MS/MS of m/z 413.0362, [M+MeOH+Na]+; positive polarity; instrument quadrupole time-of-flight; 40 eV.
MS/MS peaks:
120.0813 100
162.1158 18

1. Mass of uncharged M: 358.0213
2. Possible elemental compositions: C10H14O12S (+0.5 ppm), C14H15ClN2O3S2 (-1.4 ppm), C20H10N2OS2 (-7.5 ppm); 171 CHNOPSFCl formulas within 10 ppm
3. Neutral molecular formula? C14H15ClN2O3S2
4. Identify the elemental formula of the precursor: C15H19ClN2NaO4S2+
5. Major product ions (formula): 120.0813 C8H10N+
6. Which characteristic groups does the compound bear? amide, sulfonamide, benzene ring, thiophene, aryl chloride
7. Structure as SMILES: Cc1cc(S(N)(=O)=O)sc1C(=O)NCCc1ccc(Cl)cc1
8. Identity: N-[2-(4-chlorophenyl)ethyl]-3-methyl-5-sulfamoylthiophene-2-carboxamide
